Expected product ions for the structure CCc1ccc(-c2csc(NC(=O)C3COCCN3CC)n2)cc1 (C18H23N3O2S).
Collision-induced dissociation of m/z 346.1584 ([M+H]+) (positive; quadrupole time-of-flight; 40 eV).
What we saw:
intense (30-100%):
114.092 [C6H12NO+]
moderate (5-30%):
84.082 [C5H10N+], 205.080 [C11H13N2S+]
faint (0-5%):
86.097 [C5H12N+]
Ion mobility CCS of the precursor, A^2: 190.7
